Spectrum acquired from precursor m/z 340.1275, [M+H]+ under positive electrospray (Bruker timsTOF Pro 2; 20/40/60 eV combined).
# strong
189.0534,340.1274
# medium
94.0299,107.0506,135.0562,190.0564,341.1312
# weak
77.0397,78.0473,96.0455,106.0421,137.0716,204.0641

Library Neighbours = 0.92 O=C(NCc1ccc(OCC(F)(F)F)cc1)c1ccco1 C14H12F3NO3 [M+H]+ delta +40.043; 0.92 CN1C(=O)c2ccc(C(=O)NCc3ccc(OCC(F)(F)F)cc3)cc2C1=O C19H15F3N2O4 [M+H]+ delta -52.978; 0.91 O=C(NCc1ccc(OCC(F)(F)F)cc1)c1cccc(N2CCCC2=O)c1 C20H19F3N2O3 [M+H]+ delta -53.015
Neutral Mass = 339.1195
Formula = C16H16F3N3O2
Precursor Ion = C16H17F3N3O2+
Rdbe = 9
Smiles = Cc1ncc(C(=O)NCc2ccc(OCC(F)(F)F)cc2)c(C)n1
